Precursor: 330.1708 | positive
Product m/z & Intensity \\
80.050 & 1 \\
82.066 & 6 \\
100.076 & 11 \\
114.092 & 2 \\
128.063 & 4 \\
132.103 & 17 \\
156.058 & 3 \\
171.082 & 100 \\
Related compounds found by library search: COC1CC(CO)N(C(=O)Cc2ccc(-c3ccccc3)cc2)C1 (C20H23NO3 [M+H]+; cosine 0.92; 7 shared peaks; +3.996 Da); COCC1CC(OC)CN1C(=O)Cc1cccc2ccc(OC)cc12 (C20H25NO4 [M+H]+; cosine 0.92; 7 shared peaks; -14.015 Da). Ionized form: [M+H]+. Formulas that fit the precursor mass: C20H19N5 (-1.6 ppm), C19H23NO4 (+2.5 ppm), C11H27N3O6S (+4.5 ppm), C16H27NO4S (-7.8 ppm), C9H27N7O2S2 (-9.8 ppm); 36 CHNOPSFCl formulas within 10 ppm. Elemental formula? C19H23NO4. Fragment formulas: 171.082 C12H11O+; 132.103 C6H14NO2+; 128.063 C10H8+; 100.076 C5H10NO+; 82.066 C5H8N+. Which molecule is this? 1-[(2S,4R)-2-(hydroxymethyl)-4-methoxypyrrolidin-1-yl]-2-(7-methoxynaphthalen-1-yl)ethan-1-one. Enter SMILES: O=C(Cc1cccc2ccc(OC)cc12)N1CC(OC)CC1CO. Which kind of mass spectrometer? Bruker timsTOF Pro 2. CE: 40 eV. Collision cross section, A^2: 175.3.
